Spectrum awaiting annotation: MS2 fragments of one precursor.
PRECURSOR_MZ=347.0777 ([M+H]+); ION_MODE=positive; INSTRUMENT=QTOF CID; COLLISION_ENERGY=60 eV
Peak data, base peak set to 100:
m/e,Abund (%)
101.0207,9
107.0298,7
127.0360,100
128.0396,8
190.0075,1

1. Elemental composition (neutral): C16H12F2N4OS
2. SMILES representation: CN(Cc1ccc(F)cc1F)C(=O)c1csc(-c2cnccn2)n1
